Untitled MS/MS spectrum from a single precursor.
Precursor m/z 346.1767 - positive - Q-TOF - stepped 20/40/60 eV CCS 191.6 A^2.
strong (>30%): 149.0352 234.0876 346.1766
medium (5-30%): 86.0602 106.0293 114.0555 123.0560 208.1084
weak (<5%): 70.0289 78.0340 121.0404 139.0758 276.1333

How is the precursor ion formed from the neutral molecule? [M+H]+
Precursor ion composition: C18H24N3O4+
m/z 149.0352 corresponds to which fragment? C7H5N2O2+
Formula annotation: C18H23N3O4
What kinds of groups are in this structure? amide, pyridine, morpholine
SMILES: O=C(Nc1ccc(C(=O)N2CCOCC2)cn1)C1CCOC1C1CC1
